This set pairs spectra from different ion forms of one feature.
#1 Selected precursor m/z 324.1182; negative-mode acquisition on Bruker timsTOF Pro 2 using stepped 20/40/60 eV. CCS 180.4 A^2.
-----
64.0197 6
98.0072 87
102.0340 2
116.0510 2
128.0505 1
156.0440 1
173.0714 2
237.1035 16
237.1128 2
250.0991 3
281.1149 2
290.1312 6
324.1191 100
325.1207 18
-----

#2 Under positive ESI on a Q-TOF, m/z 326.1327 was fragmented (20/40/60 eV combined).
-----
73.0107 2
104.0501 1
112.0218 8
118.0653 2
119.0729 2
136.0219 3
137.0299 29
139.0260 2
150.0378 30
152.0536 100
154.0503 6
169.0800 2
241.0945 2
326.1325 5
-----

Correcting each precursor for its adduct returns 325.1255 from 324.1182 as [M-H]-, 325.1254 from 326.1327 as [M+H]+.
formula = C18H19N3OS
fragments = from the [M-H]- precursor, 98.0072 C4H4NS-
smiles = Cc1cnc(C(NC(=O)CCc2ccc(C#N)cc2)C2CC2)s1
name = 3-(4-cyanophenyl)-N-[cyclopropyl(5-methyl-1,3-thiazol-2-yl)methyl]propanamide
